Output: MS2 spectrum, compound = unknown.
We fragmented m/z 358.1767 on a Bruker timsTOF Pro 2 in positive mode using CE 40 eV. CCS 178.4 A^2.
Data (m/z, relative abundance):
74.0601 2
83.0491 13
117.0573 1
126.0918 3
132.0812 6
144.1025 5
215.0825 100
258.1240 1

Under [M+H]+, neutral M equals 358.1767 - 1.0073 = 357.1694 Da.
Mass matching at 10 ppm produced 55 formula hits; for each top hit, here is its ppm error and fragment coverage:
C19H23N3O4 +1.6 ppm, 100%
C17H28NO5P -3.0 ppm, 100%
C18H28ClNO4 -3.5 ppm, 100%
Fragment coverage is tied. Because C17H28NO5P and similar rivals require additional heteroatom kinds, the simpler C19H23N3O4 is chosen (+1.6 ppm; RDBE 10).
Fragment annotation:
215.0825 C12H11N2O2+, loss of C7H13NO2
144.1025 C7H14NO2+, loss of C12H10N2O2
126.0918 C7H12NO+, loss of C12H12N2O3
83.0491 C5H7O+, loss of C14H17N3O3
Formula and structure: C19H23N3O4; CCc1ccccc1-n1cc(O)c(C(=O)N2CCOC3(CCOC3)C2)n1
